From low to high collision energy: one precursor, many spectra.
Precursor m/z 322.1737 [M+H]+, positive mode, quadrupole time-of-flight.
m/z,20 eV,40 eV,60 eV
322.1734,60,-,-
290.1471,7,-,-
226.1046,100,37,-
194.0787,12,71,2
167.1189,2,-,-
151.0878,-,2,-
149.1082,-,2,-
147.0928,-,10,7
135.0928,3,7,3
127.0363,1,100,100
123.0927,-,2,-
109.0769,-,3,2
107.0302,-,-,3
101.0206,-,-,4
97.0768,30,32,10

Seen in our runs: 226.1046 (C12H14F2NO+) tops the low-energy scan, 127.0363 (C7H5F2+) tops the high-energy scan.
Question: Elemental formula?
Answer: C17H21F2N3O
Question: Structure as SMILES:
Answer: COC1CC(c2nc(C)c(C)[nH]2)N(Cc2cc(F)ccc2F)C1
